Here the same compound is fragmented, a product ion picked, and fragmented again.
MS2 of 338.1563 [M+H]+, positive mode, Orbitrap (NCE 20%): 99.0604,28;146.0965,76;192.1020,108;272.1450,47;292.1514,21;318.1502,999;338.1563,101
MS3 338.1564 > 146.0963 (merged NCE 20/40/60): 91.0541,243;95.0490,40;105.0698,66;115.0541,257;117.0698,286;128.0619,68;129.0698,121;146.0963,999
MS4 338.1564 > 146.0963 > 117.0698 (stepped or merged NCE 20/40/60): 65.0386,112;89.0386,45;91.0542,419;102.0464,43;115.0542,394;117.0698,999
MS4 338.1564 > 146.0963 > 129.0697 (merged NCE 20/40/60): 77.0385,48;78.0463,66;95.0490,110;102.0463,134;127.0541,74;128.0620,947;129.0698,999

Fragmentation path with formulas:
C18H22F2NO3+ -(C8H10F2O3)-> C10H12N+ -(CH3N)-> C9H9+
C18H22F2NO3+ -(C8H10F2O3)-> C10H12N+ -(H3N)-> C10H9+
{"formula": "C18H21F2NO3", "smiles": "O=C(C1CCC(F)(F)CC1)N1CCC(C(=O)O)(c2ccccc2)C1"}
